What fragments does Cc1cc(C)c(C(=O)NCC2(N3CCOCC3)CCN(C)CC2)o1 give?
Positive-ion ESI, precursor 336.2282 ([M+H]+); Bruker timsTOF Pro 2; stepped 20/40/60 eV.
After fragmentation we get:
123.0447|100
249.1603|91
110.0969|26
206.1180|16
336.2282|15
95.0734|2
Ion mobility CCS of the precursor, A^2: 181.1
